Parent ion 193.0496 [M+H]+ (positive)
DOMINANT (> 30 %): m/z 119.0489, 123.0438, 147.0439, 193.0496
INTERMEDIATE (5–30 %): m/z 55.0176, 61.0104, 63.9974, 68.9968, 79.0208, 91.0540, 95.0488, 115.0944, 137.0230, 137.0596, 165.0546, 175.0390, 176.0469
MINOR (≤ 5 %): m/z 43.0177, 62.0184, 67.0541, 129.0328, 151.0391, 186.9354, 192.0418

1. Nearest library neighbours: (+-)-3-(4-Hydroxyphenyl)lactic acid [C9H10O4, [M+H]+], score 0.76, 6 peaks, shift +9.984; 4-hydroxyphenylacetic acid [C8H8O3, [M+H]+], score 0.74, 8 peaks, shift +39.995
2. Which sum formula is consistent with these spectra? C10H8O4
3. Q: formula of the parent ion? C10H9O4+
4. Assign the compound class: Naphthols and derivatives
5. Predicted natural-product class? Polyketides; Naphthalenes
6. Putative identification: 1,3,6,8-Tetrahydroxynaphthalene
7. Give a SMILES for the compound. Oc1cc(O)c2c(O)cc(O)cc2c1
8. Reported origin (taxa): Aspergillus fumigatus, Aspergillus flavus
9. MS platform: Orbitrap ID-X
10. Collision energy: NCE 45%
